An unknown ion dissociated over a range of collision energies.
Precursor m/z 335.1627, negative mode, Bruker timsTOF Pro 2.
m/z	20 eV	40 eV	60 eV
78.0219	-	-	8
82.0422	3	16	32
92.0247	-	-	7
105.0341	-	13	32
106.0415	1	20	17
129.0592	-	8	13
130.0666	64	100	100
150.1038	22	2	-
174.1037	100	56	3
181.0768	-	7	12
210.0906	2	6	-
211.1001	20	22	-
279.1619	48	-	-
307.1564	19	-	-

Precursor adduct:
[M-H]-
What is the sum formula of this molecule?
C18H20N6O
Structure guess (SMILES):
c1(C)cccc(-n2cc(C(=O)Nc3ccnn3C3CCCC3)nn2)c1
What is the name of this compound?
N-(1-cyclopentyl-1H-pyrazol-5-yl)-1-(3-methylphenyl)-1H-1,2,3-triazole-4-carboxamide
